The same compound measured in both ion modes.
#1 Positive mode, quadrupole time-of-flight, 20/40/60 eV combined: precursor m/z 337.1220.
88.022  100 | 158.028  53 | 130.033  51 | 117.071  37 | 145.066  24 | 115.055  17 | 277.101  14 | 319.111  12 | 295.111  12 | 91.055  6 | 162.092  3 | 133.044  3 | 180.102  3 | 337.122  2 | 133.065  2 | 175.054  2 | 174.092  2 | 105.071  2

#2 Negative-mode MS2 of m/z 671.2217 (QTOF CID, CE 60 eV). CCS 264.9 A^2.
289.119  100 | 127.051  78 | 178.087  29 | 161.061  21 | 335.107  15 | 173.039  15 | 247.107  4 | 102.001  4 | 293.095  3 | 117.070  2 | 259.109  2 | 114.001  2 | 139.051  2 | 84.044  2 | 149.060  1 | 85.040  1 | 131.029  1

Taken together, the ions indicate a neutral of 336.1147 from 337.1220 as [M+H]+, 336.1145 from 671.2217 as [2M-H]-.
Question: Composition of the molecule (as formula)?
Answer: C16H20N2O4S
Question: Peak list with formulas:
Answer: from the [M+H]+ precursor, 158.028 C6H8NO2S+; 145.066 C10H9O+; 130.033 C5H8NOS+; 117.071 C9H9+; 88.022 C3H6NS+
Question: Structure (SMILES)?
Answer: CC(=O)N1CSCC1C(=O)NCC(Cc1ccccc1)C(=O)O
